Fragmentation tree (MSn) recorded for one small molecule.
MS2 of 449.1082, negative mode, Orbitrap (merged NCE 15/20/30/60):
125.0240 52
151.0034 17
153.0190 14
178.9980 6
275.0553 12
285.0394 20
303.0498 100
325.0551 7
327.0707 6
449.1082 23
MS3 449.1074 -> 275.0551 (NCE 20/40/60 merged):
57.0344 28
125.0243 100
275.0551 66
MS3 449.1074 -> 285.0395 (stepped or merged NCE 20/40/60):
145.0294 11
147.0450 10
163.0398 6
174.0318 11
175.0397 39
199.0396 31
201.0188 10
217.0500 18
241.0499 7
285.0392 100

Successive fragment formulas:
C21H21O11- -(C7H10O5)-> C14H11O6-
C21H21O11- -(C6H12O5)-> C15H9O6-
What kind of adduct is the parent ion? [M-H]-. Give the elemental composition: C21H22O11. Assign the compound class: Flavonoids / Flavonoid glycosides. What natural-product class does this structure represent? Shikimates and Phenylpropanoids > Flavonoids. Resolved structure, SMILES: CC1OC(Oc2cc(O)c3c(c2)OC(c2ccc(O)c(O)c2)C(O)C3=O)C(O)C(O)C1O. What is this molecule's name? Taxifolin 7-O-rhamnoside.
